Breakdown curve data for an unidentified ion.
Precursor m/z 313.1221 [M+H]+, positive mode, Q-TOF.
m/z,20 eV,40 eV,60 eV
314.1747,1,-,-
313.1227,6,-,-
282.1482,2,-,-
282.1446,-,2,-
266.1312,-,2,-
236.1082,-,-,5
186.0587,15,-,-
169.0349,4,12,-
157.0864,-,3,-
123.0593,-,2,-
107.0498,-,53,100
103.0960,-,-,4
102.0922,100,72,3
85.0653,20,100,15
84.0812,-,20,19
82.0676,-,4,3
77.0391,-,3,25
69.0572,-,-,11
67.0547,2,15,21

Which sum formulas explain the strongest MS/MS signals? 186.0587 C8H12NO2S+; 102.0922 C5H12NO+; 85.0653 C5H9O+; 84.0812 C5H10N+; 77.0391 C6H5+; 69.0572 C4H7N+; 67.0547 C5H7+
Formula: C14H20N2O4S
Identify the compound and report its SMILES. CS(=O)(=O)c1ccc(CNC(=O)NCC2CCCO2)cc1
